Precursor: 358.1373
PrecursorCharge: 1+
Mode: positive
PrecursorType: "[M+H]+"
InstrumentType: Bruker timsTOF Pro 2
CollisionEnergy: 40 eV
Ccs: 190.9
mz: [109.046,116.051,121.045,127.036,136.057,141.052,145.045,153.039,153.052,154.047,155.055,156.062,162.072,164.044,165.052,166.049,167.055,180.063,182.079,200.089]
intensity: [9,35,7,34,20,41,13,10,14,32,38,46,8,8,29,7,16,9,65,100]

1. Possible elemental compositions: C19H17F2N3O2 (+3.2 ppm), C10H20F5N3O5 (-6.4 ppm), C10H21ClFN7O4 (-7.7 ppm); 76 CHNOPSFCl formulas within 10 ppm
2. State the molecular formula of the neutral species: C19H17F2N3O2
3. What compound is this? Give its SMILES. c1cc(C#N)ccc1CNC(=O)N1CCOC(c2ccc(F)c(F)c2)C1
